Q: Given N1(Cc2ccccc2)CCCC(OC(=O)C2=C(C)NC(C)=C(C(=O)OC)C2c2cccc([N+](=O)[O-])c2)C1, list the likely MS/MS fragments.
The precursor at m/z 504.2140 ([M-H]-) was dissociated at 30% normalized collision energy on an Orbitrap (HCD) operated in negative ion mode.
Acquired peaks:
(45.9930 0.41) (92.0261 0.50) (108.0211 0.05) (122.0240 1.00) (140.0345 0.08) (208.0602 0.05) (224.0705 0.15) (268.0598 0.06) (295.0709 0.10) (313.0813 0.14) (381.1801 0.29) (504.2121 0.05)
